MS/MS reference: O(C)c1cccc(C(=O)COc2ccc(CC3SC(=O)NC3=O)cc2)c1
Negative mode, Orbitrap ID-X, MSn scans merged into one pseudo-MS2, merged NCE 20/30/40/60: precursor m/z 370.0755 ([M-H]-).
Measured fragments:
tall, above 30% of base peak: 41.9982 370.0740 | medium, 5-30%: 71.9673 114.9730 117.0345 118.0423 145.0293 150.0144 178.0090 279.0652 310.1073 327.0682 | short, below 5%: 119.0501 176.0714 221.0145
